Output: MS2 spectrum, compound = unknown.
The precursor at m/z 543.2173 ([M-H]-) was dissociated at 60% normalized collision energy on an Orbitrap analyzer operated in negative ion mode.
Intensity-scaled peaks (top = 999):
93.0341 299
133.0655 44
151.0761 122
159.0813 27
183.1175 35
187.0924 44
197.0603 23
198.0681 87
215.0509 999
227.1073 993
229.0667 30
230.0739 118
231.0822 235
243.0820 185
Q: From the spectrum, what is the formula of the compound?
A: C33H33FO6
Q: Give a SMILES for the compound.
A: CCCc1c(OCCCOc2cc(O)c(-c3ccc(F)cc3)cc2CC)cccc1Oc1ccccc1C(=O)O
Q: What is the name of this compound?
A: Etalocib
